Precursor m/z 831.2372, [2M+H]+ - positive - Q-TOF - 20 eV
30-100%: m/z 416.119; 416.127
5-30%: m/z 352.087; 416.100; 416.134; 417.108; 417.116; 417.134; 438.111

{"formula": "C18H17F4N3O4"}
